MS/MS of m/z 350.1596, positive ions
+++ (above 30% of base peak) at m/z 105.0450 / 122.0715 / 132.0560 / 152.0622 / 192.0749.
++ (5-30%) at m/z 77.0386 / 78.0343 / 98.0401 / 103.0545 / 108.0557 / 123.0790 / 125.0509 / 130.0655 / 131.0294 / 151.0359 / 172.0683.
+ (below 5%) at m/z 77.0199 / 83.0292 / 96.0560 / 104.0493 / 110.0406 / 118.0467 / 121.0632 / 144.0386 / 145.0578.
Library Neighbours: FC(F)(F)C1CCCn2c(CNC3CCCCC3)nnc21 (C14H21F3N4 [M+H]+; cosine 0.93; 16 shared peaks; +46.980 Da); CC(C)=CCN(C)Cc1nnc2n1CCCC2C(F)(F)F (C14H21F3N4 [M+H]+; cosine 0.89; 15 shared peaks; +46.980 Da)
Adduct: [M+H]+
Formula: C17H18F3N5
Diagnostic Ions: 77.0386 = phenyl
Rdbe: 10
Smiles: CC(NCc1nnc2n1CCCC2C(F)(F)F)c1ccc(C#N)cc1
Instrument: Bruker timsTOF Pro 2
Collision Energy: 60 eV
Ccs: 171.4
